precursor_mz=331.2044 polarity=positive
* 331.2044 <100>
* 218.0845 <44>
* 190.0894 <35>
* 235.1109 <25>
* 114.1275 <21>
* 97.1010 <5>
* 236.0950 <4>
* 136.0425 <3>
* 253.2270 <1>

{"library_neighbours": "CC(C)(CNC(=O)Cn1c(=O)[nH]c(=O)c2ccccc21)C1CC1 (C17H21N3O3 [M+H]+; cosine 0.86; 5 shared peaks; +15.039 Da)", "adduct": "[M+H]+", "candidate_formulas": "C16H30N2O3S (-1.8 ppm), C18H31ClO3 (+2.9 ppm), C24H26O (-3.8 ppm); 12 CHNOPSFCl formulas within 5 ppm", "formula": "C16H30N2O3S", "fragments": "235.1109 C9H19N2O3S+, 218.0845 C9H16NO3S+, 190.0894 C8H16NO2S+", "smiles": "N(C(=O)C1CCN(S(=O)(=O)CCC)CC1)C1CCCCC1C", "instrument": "Orbitrap ID-X", "collision_energy": "NCE 20%"}
